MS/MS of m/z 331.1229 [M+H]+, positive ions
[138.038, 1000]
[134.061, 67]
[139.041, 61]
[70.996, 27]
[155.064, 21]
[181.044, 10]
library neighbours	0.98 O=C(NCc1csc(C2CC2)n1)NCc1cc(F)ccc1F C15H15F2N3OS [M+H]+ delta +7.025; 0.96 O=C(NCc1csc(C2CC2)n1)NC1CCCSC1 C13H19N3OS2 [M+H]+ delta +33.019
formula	C16H18N4O2S
fragments	138.038 C7H8NS+, 134.061 C8H8NO+
smiles	NC(=O)c1cccc(CNC(=O)NCc2csc(C3CC3)n2)c1
instrument	Bruker timsTOF Pro 2
collision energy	40 eV
ccs	169.3
